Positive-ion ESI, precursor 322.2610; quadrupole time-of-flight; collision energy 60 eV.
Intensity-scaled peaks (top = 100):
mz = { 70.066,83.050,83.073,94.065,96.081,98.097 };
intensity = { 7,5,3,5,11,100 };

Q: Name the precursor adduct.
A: [M+H]+
Q: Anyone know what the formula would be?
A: C17H31N5O
Q: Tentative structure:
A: CC(C)(C)n1cc(CNC2CCN(CC3CCOC3)CC2)nn1
